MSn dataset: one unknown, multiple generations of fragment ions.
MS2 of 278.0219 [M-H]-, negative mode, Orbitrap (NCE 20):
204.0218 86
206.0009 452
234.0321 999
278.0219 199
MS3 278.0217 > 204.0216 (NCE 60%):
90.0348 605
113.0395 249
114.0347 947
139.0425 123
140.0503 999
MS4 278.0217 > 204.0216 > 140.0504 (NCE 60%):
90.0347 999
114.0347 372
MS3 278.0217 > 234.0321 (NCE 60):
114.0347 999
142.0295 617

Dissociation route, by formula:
C13H9ClNO4- -(C2H2O3)-> C11H7ClNO- -(CHClO)-> C10H6N-
C13H9ClNO4- -(CO2)-> C12H9ClNO2-
Q: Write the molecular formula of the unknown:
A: C13H10ClNO4
Q: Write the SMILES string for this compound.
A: O=C(O)c1c[nH]cc1-c1cc(Cl)c2c(c1)OCCO2
